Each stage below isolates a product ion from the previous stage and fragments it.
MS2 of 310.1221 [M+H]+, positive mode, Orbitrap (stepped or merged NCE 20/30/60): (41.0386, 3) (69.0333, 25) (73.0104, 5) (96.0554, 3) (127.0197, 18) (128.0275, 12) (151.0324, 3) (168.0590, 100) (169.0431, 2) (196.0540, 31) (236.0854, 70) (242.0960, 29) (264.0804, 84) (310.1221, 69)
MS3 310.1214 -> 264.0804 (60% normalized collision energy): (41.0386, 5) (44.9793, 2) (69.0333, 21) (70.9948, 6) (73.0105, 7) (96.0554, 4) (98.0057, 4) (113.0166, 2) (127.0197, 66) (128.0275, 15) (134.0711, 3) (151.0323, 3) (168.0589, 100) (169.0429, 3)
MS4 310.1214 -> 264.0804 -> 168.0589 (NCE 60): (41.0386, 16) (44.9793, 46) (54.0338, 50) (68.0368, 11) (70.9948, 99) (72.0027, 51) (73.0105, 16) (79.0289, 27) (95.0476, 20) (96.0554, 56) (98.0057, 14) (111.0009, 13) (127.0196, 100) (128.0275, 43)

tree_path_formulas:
C14H20N3O3S+ -(C2H6O)-> C12H14N3O2S+ -(C5H4O2)-> C7H10N3S+
Anyone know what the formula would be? C14H19N3O3S
Proposed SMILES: CCOC(=O)C(CC)Sc1ccc(NC(=O)C2CC2)nn1
